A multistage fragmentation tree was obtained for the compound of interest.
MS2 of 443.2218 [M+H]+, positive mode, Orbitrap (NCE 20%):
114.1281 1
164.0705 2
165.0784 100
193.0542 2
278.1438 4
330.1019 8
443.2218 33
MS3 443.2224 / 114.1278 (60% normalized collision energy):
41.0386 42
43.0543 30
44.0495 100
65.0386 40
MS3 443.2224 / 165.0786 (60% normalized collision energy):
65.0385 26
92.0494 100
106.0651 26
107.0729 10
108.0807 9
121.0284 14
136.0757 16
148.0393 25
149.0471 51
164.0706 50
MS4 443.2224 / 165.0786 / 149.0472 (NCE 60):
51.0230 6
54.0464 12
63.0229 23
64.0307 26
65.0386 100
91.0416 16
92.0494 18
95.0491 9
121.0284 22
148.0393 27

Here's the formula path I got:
C22H31N6O2S+, minus C15H15N5O2S gives C7H16N+
C22H31N6O2S+, minus C13H20N5S gives C9H11NO2+, minus CH4 gives C8H7NO2+
Empirical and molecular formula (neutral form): C22H30N6O2S
To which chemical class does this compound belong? Organosulfur compounds > Thioethers > Aryl thioethers
Inferred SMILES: CN(C)c1cc2c(cc1Sc1nc3c(N)nccc3n1CCNCC(C)(C)C)OCO2
